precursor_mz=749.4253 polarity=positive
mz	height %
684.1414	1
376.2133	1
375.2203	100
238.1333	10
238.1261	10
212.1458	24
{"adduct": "[2M+H]+", "formula": "C23H26N4O", "fragments": "375.2203 C23H27N4O+", "groups": "amide; aniline nitrogen; benzene ring; pyrazole", "smiles": "CCN(Cc1ccccc1)c1ccc(C(=O)NC2CCc3[nH]ncc3C2)cc1", "instrument": "Bruker timsTOF Pro 2", "collision_energy": "20/40/60 eV combined", "ccs": "276.6"}
